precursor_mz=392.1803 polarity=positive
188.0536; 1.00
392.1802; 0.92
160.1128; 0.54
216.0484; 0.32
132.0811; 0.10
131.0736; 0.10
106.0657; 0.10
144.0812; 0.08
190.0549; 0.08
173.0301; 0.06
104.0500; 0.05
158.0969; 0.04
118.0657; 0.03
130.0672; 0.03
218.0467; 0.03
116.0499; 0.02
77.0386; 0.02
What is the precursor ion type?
[M+H]+
Give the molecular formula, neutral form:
C23H25N3OS
Structure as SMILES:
Cc1ccc(-c2ncc(C(=O)NC3CCN(c4ccccc4)CC3)s2)c(C)c1
Which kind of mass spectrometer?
Bruker timsTOF Pro 2
Which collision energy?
20/40/60 eV combined
Collision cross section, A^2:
205.2
